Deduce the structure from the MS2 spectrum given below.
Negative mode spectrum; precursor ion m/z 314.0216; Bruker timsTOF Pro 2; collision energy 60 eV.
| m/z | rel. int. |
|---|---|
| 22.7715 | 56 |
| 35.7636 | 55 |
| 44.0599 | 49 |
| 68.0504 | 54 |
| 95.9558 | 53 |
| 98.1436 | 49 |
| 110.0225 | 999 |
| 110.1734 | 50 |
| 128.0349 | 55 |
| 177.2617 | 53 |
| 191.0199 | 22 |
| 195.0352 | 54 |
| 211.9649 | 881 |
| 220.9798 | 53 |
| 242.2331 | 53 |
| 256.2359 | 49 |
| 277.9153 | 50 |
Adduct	[M-H]-
Neutral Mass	315.0290
Precursor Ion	C11H10Cl2N5O2-
Formula	C11H11Cl2N5O2
Rdbe	8
Groups	amide; methoxy; benzene ring; aryl chloride
Smiles	COCC(NC(=O)c1cc(Cl)cc(Cl)c1)c1nnn[nH]1
